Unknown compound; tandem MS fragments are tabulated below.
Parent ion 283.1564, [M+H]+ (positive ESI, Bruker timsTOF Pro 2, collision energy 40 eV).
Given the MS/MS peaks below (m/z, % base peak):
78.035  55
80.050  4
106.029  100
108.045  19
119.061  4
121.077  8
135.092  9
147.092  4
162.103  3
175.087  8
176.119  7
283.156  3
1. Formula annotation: C16H18N4O
2. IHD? 10
3. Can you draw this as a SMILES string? Cc1ccncc1N1CCN(C(=O)c2cccnc2)CC1
